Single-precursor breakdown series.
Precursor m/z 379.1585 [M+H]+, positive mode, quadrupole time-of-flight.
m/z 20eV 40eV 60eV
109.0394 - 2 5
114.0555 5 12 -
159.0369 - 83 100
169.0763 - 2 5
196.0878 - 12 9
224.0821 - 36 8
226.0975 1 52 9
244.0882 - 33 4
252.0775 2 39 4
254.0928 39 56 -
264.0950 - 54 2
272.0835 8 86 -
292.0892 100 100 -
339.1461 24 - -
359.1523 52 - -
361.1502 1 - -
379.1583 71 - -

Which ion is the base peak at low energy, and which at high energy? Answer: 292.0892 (C14H12F2N3O2+) and 159.0369 (C6H5F2N2O+), respectively.
{"formula": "C18H20F2N4O3", "smiles": "Cc1ccc(NC(=O)c2cnn(C)c2C(F)F)cc1C(=O)N1CCOCC1"}
